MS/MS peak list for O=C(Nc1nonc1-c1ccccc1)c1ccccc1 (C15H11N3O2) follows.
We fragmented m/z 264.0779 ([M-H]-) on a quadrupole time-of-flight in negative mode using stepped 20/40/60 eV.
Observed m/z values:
>30%: 145.040 [C8H5N2O-] / 161.036. 5-30%: 117.046 [C7H5N2-] / 264.078 [C15H10N3O2-]. <5%: 89.040 [C7H5-].
